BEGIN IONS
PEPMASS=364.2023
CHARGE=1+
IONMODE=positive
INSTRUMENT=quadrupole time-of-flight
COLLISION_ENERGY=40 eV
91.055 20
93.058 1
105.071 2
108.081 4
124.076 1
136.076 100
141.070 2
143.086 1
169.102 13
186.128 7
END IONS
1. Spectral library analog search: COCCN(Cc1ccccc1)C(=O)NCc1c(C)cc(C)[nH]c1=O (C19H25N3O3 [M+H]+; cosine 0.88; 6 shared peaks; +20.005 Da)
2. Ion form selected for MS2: [M+H]+
3. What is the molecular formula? C22H25N3O2
4. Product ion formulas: 169.102 C13H13+; 136.076 C8H10NO+; 91.055 C7H7+
5. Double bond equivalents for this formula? 12
6. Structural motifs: urea, benzene ring, pyridine, pyrrolidine
7. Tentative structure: C1C(c2ccccc2)=CC2CCC1N2C(=O)NCc1c(C)cc(C)[nH]c1=O
8. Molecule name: N-[(4,6-dimethyl-2-oxo-1,2-dihydropyridin-3-yl)methyl]-3-phenyl-8-azabicyclo[3.2.1]oct-2-ene-8-carboxamide
